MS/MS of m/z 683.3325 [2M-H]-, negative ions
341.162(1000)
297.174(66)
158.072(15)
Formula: C18H22N4O3
Precursor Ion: C36H43N8O6-
Fragments: 341.162 C18H21N4O3-; 297.174 C17H21N4O-
Groups: carboxylic acid, amide, benzene ring, piperidine
Smiles: Cc1cc(-n2cncn2)ccc1C(=O)N1CCCCC1CCC(=O)O
Instrument: Bruker timsTOF Pro 2
Collision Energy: 40 eV
Ccs: 243.3
